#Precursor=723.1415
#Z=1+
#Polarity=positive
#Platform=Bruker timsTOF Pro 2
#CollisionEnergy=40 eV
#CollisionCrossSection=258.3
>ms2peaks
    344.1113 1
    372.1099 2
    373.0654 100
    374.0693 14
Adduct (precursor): [2M+Na]+. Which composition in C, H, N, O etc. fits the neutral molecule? C16H18N2O3S2.
